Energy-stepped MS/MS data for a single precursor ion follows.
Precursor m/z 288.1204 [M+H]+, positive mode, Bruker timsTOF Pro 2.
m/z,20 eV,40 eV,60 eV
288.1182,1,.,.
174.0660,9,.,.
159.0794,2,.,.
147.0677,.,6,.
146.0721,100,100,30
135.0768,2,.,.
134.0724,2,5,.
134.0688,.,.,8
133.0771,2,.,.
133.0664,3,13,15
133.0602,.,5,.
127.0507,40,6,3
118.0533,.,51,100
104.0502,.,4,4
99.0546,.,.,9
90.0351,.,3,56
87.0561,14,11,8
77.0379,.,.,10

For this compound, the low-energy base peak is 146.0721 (C8H8N3+) and the high-energy base peak is 118.0533 (C7H6N2+).
{"fragments": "146.0721 C8H8N3+; 127.0507 C5H7N2O2+; 118.0533 C7H6N2+; 90.0351 C6H4N+; 87.0561 C3H7N2O+; 77.0379 C6H5+", "formula": "C12H13N7O2", "smiles": "O=C(CNc1cccc(-n2cnnn2)c1)N1CCNC1=O"}
